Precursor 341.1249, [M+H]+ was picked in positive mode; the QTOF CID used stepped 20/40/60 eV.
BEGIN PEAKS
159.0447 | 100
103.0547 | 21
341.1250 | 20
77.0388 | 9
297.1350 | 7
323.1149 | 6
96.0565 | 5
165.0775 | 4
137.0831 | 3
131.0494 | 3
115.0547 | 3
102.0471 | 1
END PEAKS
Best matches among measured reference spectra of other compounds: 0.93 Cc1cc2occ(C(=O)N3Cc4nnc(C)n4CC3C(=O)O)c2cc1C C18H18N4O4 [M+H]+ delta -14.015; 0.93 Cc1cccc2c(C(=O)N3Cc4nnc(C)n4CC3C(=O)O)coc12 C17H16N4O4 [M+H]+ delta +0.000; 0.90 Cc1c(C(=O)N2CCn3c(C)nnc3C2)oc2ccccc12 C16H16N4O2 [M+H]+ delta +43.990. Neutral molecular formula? C17H16N4O4. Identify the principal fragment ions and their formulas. 323.1149 C17H15N4O3+; 297.1350 C16H17N4O2+; 165.0775 C7H9N4O+; 159.0447 C10H7O2+; 137.0831 C6H9N4+; 103.0547 C8H7+; 96.0565 C4H6N3+; 77.0388 C6H5+. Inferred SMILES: Cc1c(C(=O)N2Cc3nnc(C)n3CC2C(=O)O)oc2ccccc12.
